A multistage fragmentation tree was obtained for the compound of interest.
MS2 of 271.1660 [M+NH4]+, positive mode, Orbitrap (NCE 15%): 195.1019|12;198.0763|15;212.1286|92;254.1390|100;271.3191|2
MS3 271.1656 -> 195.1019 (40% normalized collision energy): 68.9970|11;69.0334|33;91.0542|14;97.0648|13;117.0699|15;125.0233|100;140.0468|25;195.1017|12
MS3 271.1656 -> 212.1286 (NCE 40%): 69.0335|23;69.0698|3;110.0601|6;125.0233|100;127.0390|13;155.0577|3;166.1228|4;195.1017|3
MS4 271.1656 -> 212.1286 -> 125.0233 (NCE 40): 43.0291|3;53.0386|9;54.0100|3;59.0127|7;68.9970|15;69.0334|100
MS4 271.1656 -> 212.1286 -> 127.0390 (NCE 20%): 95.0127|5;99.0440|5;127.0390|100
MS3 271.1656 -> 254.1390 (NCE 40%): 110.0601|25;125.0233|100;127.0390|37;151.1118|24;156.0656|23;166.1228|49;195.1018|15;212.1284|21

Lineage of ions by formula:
C13H23N2O4+ -(C2H8N2O)-> C11H15O3+
C13H23N2O4+ -(C2H5NO)-> C11H18NO3+ -(C5H13N)-> C6H5O3+
C13H23N2O4+ -(C2H5NO)-> C11H18NO3+ -(C5H11N)-> C6H7O3+
C13H23N2O4+ -(H3N)-> C13H20NO4+
What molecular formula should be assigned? C13H19NO4
How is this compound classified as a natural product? Polyketides / Cyclic polyketides
Structure, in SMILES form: CCC(C)C(NC(C)=O)c1cc(OC)cc(=O)o1
Identity: Campyrone A
